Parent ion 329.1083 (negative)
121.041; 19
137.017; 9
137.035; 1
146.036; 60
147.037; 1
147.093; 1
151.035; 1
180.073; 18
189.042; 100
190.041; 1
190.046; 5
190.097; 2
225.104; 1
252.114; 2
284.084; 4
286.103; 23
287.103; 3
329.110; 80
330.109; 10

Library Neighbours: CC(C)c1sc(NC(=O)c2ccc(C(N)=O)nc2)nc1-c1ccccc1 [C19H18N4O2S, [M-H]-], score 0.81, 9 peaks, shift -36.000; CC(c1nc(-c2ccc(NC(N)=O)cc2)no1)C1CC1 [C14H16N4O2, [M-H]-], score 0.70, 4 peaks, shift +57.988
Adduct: [M-H]-
Neutral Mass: 330.1150
Formula: C16H18N4O2S
Fragments: 286.103 C15H16N3OS-; 180.073 C9H12N2S-; 146.036 C7H4N3O-; 137.017 C6H5N2S-; 121.041 C6H5N2O-
Neutral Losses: CHNO (isocyanic acid) to 286.103
Smiles: NC(=O)c1ccc(C(=O)Nc2nc3c(s2)CCCCCC3)nc1
Instrument: Bruker timsTOF Pro 2
Collision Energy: 40 eV
Ccs: 187.5
